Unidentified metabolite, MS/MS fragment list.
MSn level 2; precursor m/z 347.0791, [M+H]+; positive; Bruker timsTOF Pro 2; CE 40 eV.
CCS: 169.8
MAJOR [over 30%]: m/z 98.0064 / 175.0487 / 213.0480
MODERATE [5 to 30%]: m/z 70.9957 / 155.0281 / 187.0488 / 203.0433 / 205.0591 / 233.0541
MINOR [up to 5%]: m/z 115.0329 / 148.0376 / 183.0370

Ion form [M+H]+; neutral M computed as 347.0791 - 1.0073 = 346.0718.
Formula: C13H13F3N4O2S, +2.0 ppm, RDBE 8 (one of 118 candidates at 10 ppm).
Given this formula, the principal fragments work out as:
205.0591 C8H8F3N2O+, loss of C5H6N2OS
203.0433 C8H6F3N2O+, loss of C5H8N2OS
187.0488 C8H6F3N2+, loss of C5H8N2O2S
175.0487 C7H6F3N2+, loss of C6H8N2O2S
115.0329 C4H7N2S+, loss of C9H7F3N2O2
98.0064 C4H4NS+, loss of C9H10F3N3O2
Substructures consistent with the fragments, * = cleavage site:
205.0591 *Cn1nc(C(F)(F)F)c2c1CCOC2
203.0433 *Cn1nc(C(F)(F)F)c2c1CCOC2
115.0329 *NCc1cscn1
98.0064 *Cc1cscn1
These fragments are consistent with N-[(1,3-thiazol-4-yl)methyl]-2-[3-(trifluoromethyl)-1H,4H,6H,7H-pyrano[4,3-c]pyrazol-1-yl]acetamide, C13H13F3N4O2S (O=C(Cn1nc(C(F)(F)F)c2c1CCOC2)NCc1cscn1).
